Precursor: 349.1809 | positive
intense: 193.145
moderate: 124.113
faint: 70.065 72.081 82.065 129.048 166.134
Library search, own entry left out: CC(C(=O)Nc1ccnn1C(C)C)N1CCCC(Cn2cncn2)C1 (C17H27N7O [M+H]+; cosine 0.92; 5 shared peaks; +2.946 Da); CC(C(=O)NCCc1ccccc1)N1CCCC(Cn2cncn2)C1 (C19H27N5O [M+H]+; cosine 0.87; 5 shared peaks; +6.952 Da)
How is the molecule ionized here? [M+H]+
Which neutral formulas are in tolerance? C18H27F3OS (+0.4 ppm), C16H24N6OS (+1.1 ppm), C13H22F2N6O3 (+4.2 ppm); 50 CHNOPSFCl formulas within 10 ppm
Predicted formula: C16H24N6OS
Compound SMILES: Cc1nc(NC(=O)C(C)N2CCCC(Cn3cncn3)C2)sc1C
Which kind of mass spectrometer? Bruker timsTOF Pro 2
Collision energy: 40 eV
CCS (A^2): 183.7
